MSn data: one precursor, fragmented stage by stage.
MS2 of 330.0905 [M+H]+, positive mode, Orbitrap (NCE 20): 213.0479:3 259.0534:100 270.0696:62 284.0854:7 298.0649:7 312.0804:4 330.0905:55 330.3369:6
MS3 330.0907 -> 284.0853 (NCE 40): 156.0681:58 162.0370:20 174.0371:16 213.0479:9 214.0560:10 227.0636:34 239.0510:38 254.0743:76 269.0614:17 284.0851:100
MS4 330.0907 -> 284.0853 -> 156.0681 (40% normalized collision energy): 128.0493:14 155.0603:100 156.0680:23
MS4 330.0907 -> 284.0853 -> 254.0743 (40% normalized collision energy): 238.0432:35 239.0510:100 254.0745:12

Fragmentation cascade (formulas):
C16H16N3O3S+ -(CH2O2)-> C15H14N3OS+ -(CH2O)-> C14H12N3S+
1. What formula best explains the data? C16H15N3O3S
2. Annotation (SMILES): COC(=O)CNC(=O)c1csc(-c2cc3ccccc3n2C)n1
